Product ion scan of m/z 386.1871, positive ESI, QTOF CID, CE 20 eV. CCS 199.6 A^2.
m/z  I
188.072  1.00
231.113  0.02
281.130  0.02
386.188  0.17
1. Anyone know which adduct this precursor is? [M+H]+
2. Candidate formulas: C24H23N3O2 (+2.1 ppm), C18H25F2N3O4 (-3.9 ppm), C17H28FN5S2 (+7.3 ppm); 75 CHNOPSFCl formulas within 10 ppm
3. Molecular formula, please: C24H23N3O2
4. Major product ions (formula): 188.072 C11H10NO2+
5. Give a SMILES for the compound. O=C1CCCN1c1ccc(C(=O)N2CCn3cccc3C2c2ccccc2)cc1
